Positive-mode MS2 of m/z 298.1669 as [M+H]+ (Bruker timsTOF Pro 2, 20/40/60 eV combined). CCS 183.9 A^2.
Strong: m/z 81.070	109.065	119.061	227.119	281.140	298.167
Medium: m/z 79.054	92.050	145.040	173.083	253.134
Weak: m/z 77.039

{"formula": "C16H19N5O", "smiles": "NCc1nc(-c2ccc(NC(=O)C3C4CCCC43)cc2)n[nH]1"}
